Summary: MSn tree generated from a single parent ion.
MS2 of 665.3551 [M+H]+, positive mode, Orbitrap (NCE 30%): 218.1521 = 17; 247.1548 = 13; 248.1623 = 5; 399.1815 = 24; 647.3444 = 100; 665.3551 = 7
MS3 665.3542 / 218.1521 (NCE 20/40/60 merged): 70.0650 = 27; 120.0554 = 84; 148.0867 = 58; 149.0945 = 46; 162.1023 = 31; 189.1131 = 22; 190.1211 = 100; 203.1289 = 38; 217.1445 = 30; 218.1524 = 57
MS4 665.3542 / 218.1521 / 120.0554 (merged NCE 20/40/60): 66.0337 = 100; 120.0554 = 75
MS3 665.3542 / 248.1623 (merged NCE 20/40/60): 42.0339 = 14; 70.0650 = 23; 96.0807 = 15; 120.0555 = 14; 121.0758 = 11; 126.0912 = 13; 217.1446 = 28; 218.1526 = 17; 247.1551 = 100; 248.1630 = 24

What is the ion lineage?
C37H45N8O4+, minus C25H27N4O4 gives C12H18N4+, minus C6H12N gives C6H6N3+
FORMULA	C37H44N8O4
SMILES	CC1CN(C2COC2)CCN1c1ccc(Nc2cc(-c3ccnc(N4CCn5c(cc6c5CC(C)(C)C6)C4=O)c3CO)cn(C)c2=O)nc1
NAME	Fenebrutinib
